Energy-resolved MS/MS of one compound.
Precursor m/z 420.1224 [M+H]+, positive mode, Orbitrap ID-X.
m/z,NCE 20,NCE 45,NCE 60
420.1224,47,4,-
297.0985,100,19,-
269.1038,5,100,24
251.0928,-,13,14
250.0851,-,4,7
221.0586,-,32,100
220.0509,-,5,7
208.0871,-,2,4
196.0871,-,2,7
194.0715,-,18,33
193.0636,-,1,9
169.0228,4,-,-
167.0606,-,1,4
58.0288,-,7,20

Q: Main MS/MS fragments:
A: 251.0928 C14H11N4O+, 194.0715 C12H8N3+, 58.0288 C2H4NO+
Q: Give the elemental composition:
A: C22H18ClN5O2
Q: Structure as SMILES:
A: Clc1ccc(N(C)C(=O)c2cn3c(-c4ccc(C(=O)NC)cc4)cnc3cn2)cc1
